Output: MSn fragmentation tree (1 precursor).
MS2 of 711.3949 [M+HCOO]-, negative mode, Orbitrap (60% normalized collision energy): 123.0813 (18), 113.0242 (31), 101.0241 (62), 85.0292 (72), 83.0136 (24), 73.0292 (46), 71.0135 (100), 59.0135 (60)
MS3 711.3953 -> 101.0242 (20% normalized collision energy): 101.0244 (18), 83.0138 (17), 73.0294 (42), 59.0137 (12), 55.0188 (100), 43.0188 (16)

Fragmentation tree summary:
C37H59O13- -(C33H54O10)-> C4H5O3-
1. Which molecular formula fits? C36H58O11
2. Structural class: Steroidal glycosides
3. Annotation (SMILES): CC(C)=CCC(O)C(C)(O)C1C(O)CC2(C)C3CC=C4C(CC(O)C(OC5OC(CO)C(O)C(O)C5O)C4(C)C)C3(C)C(=O)CC12C
